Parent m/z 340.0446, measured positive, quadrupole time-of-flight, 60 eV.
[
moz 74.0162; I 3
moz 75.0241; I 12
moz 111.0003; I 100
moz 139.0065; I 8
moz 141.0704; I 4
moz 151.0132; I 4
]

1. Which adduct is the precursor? [M+H]+
2. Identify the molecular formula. C12H18ClNO4S2
3. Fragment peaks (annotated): 111.0003 C6H4Cl+, 75.0241 C6H3+, 74.0162 C6H2+
4. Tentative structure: CCN(C(C)CS(C)(=O)=O)S(=O)(=O)c1ccccc1Cl
